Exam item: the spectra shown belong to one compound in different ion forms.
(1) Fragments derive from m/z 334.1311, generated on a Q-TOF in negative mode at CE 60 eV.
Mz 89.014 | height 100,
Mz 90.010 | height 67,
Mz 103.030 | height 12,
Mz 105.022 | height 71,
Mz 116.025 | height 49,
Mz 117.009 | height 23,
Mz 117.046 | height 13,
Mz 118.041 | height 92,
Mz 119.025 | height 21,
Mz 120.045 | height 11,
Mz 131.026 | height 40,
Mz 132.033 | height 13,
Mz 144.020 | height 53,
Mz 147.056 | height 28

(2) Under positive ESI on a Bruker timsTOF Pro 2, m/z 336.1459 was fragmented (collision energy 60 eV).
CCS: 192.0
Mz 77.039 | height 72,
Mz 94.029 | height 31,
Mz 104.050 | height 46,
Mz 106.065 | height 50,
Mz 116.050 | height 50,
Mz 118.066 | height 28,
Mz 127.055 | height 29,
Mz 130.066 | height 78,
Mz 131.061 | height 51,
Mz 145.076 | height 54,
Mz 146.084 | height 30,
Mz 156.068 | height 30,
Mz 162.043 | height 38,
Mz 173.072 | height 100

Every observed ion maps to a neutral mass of 335.1384 from 334.1311 as [M-H]-; 335.1386 from 336.1459 as [M+H]+.
- Proposed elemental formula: C18H17N5O2
- Formula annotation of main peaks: from the [M+H]+ precursor, 173.072 C10H9N2O+; 156.068 C10H8N2+; 146.084 C9H10N2+; 145.076 C9H9N2+; 131.061 C8H7N2+
- Write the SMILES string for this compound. CCc1cc(C(=O)Nc2ccncc2C#N)c2c(C(C)C)noc2n1
